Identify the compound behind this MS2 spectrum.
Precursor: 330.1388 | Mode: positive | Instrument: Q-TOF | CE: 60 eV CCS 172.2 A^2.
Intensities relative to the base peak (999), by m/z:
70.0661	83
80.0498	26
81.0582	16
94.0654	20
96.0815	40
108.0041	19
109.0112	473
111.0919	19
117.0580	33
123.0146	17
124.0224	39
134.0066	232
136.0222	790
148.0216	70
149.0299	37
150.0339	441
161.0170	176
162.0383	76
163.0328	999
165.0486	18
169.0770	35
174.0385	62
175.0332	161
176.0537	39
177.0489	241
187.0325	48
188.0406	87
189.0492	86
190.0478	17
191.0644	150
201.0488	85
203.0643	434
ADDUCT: [M+H]+
FORMULA: C16H19N5OS
SMILES: c1ccc2nc(N3CCCN(Cc4noc(C)n4)CC3)sc2c1
